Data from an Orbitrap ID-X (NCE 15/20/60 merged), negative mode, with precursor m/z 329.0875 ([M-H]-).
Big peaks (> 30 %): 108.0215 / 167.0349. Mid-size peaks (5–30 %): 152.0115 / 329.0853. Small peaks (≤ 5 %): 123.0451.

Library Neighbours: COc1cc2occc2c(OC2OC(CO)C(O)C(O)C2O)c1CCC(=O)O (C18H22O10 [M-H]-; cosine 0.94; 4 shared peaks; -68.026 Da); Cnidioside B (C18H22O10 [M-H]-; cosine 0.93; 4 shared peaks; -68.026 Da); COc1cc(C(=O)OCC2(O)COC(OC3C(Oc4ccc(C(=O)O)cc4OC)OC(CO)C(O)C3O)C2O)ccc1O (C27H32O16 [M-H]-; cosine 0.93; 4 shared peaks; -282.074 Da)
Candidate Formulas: C14H17F2N2O3P (+0.9 ppm), C14H18O9 (-0.9 ppm), C18H19ClN2S (-2.9 ppm), C17H16FN2O2P (+4.3 ppm), C13H22ClF2O3P (-4.7 ppm); 39 CHNOPSFCl formulas within 5 ppm
Formula: C14H18O9
Np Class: Shikimates and Phenylpropanoids > Phenolic acids (C6-C1)
Smiles: COc1cc(C(=O)O)ccc1OC1OC(CO)C(O)C(O)C1O
Name: VANILLIC ACID 4-BETA-D-GLUCOSIDE
Reported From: Picea glauca, Picea abies, Larix kaempferi, among others
